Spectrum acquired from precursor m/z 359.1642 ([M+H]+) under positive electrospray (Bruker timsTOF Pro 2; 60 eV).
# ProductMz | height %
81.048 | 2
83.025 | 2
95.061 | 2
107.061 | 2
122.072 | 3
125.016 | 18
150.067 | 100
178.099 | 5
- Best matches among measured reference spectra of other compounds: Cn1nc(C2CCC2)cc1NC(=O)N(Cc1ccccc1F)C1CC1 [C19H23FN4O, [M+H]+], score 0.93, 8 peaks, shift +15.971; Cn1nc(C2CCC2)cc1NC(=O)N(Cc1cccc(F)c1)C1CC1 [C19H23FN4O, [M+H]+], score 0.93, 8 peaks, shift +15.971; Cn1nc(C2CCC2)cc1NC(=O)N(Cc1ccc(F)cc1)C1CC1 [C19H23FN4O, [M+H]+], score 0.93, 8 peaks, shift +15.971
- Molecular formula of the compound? C19H23ClN4O
- Substructure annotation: urea, benzene ring, pyrazole, aryl chloride
- Which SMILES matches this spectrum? Cn1nc(C2CCC2)cc1NC(=O)N(Cc1ccc(Cl)cc1)C1CC1
